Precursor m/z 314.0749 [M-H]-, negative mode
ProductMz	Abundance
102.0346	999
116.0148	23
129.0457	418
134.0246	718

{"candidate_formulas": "C16H11F2N3O2 (+0.8 ppm), C9H11F2N9S (-1.4 ppm), C10H13N5O7 (+2.2 ppm); 58 CHNOPSFCl formulas within 10 ppm", "formula": "C16H11F2N3O2", "groups": "amide; benzene ring", "smiles": "O=C(Nc1ccc(OC(F)F)cc1)c1cnc2ccccc2n1", "name": "N-[4-(difluoromethoxy)phenyl]quinoxaline-2-carboxamide", "instrument": "Bruker timsTOF Pro 2", "collision_energy": "40 eV", "ccs": "172.9"}
